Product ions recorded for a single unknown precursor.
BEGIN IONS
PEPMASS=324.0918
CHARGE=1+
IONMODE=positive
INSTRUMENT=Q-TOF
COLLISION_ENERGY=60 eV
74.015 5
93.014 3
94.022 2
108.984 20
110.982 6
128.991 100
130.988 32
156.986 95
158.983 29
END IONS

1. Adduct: [M+H]+
2. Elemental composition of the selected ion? C15H16ClFN3O2+
3. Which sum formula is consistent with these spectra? C15H15ClFN3O2
4. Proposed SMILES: Cc1noc(C2CCCN(C(=O)c3ccc(Cl)cc3F)C2)n1
5. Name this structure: 1-(4-chloro-2-fluorobenzoyl)-3-(3-methyl-1,2,4-oxadiazol-5-yl)piperidine
